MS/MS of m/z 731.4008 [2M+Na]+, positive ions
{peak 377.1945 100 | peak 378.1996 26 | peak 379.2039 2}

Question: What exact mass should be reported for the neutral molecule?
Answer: 354.2056
Question: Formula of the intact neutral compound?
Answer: C20H26N4O2
Question: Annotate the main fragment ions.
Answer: 377.1945 C20H26N4NaO2+
Question: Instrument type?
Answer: Bruker timsTOF Pro 2
Question: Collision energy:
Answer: 40 eV
Question: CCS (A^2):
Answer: 259.6
